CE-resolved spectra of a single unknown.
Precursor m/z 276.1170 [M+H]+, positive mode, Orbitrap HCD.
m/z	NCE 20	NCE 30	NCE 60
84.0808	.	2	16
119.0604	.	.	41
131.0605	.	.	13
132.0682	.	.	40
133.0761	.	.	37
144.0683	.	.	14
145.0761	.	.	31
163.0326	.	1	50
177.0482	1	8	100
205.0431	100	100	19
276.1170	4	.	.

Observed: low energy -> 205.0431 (C10H9N2OS+) base peak; high energy -> 177.0482 (C9H9N2S+) base peak.
{"fragments": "205.0431 C10H9N2OS+, 177.0482 C9H9N2S+, 163.0326 C8H7N2S+, 133.0761 C8H9N2+, 132.0682 C8H8N2+, 131.0605 C8H7N2+, 119.0604 C7H7N2+, 84.0808 C5H10N+", "formula": "C14H17N3OS", "smiles": "CC1CN(C(=O)CSc2nc3ccccc3n2C)C1"}
